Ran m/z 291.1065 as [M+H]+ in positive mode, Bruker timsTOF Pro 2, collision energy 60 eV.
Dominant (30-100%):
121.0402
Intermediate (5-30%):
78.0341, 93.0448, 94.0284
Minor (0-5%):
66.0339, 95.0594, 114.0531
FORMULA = C11H13F3N4O2
SMILES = CN(CC(F)(F)F)C(=O)CNC(=O)Nc1cccnc1
